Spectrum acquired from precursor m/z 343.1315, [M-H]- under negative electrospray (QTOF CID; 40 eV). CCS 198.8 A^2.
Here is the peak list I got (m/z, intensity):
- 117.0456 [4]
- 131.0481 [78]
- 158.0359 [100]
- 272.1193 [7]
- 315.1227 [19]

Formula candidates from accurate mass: C15H27ClF2O2S (-0.2 ppm), C16H25O6P (-0.3 ppm), C19H16N6O (+0.6 ppm); 69 CHNOPSFCl formulas within 10 ppm. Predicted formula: C19H16N6O. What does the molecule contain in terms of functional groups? amide; benzene ring. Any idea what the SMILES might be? O=C(Nc1cccc(-n2cnnn2)c1)c1ccc(Cn2cccc2)cc1.
